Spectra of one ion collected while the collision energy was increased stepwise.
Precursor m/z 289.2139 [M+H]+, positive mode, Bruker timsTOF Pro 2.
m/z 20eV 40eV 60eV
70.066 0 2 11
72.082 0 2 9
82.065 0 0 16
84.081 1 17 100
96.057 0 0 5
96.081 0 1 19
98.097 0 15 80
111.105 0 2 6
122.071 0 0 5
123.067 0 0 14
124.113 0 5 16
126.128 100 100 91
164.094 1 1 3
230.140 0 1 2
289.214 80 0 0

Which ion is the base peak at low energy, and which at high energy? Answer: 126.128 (C8H16N+) and 84.081 (C5H10N+), respectively.
FORMULA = C15H24N6
SMILES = c1(CC)cc(NC2CCN(CCC)CC2)n2ncnc2n1
